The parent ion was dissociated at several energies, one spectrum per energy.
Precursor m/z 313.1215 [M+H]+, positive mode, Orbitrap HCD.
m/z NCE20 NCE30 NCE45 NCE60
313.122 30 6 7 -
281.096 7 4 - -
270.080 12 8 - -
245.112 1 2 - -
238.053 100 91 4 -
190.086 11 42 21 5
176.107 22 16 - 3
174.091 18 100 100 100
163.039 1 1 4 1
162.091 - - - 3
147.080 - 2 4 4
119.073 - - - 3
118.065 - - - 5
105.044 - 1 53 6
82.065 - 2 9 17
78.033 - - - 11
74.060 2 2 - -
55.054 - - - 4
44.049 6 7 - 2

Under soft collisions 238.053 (C11H12NO3S+) leads; under hard collisions 174.091 (C11H12NO+) leads.
fragments	270.080 C12H16NO4S+, 238.053 C11H12NO3S+, 176.107 C11H14NO+, 174.091 C11H12NO+, 82.065 C5H8N+, 78.033 C5H4N+
formula	C14H20N2O4S
smiles	COCCNS(=O)(=O)c1ccc(N2CCCCC2=O)cc1
